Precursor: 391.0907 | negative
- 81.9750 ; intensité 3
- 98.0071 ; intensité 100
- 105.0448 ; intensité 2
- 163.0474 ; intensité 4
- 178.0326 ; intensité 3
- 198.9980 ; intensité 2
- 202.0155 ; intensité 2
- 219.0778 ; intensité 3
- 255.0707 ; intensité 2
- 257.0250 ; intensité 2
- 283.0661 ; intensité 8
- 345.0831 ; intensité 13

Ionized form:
[M+HCOO]-
Formulas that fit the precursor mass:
C8H20ClFN8S2 (0.0 ppm), C16H18N4OS2 (+0.8 ppm), C14H19ClF4O3 (-9.8 ppm); 99 CHNOPSFCl formulas within 10 ppm
Anyone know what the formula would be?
C16H18N4OS2
From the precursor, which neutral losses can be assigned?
CH2O2 (formic acid from the adduct) to 345.0831
Structure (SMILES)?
CC(=O)NC1(c2nc(C)cs2)CCN(Cc2cc(C#N)cs2)C1
Instrument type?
Bruker timsTOF Pro 2
Collision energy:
40 eV
CCS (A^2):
194.4
